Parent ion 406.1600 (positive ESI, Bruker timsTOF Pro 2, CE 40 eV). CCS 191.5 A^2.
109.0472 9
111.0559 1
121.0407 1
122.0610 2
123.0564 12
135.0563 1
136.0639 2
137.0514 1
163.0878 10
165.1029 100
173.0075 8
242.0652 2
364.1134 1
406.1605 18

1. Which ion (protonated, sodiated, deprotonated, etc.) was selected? [M+H]+
2. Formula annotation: C20H24FN3O3S
3. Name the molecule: 3-{[1-(3-fluoro-4-methylbenzenesulfonyl)pyrrolidin-3-yl]oxy}-2-(pyrrolidin-1-yl)pyridine
4. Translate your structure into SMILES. Cc1ccc(S(=O)(=O)N2CCC(Oc3cccnc3N3CCCC3)C2)cc1F
